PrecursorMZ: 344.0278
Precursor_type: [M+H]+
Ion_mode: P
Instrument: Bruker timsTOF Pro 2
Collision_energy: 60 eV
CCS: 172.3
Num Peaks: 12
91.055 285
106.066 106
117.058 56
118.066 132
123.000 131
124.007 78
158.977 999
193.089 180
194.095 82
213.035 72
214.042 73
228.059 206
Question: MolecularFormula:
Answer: C15H15Cl2NO2S
Question: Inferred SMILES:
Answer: CS(=O)(=O)Cc1ccccc1NCc1cc(Cl)ccc1Cl
